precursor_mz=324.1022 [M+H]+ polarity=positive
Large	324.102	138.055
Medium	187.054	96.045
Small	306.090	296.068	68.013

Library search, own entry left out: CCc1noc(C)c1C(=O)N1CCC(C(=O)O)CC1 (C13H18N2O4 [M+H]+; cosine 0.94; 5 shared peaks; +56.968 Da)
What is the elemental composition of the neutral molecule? C14H17N3O4S
The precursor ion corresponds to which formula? C14H18N3O4S+
Product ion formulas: 187.054 C7H11N2O2S+, 138.055 C7H8NO2+, 96.045 C5H6NO+
Functional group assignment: ester; amide; thiazole
Structure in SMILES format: CCc1noc(C)c1C(=O)Nc1nc(C)c(C(=O)OCC)s1
Q: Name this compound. ethyl 2-(3-ethyl-5-methyl-1,2-oxazole-4-amido)-4-methyl-1,3-thiazole-5-carboxylate
Instrument: Bruker timsTOF Pro 2
Collision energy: 20 eV
CCS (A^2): 176.8
